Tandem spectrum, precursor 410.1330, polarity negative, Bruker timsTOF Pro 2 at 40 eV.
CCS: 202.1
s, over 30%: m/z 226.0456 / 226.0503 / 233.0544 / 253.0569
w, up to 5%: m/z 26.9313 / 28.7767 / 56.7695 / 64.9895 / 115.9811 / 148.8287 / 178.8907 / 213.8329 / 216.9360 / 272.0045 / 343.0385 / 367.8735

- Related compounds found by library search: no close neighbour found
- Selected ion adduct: [M-H]-
- Candidate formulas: C19H20F3N3O4 (-0.8 ppm), C18H23F5NO2P (+3.9 ppm), C13H27ClN7O2PS (+7.2 ppm), C27H19F2NO (-7.8 ppm), C18H23F2N5S2 (+9.7 ppm); 158 CHNOPSFCl formulas within 10 ppm
- Which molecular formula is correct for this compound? C19H20F3N3O4
- Which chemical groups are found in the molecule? amide, alcohol, benzene ring, trifluoromethyl
- Can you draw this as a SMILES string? Cc1cc(=O)c(C(=O)NC2(CCO)CCOC2)nn1-c1cccc(C(F)(F)F)c1
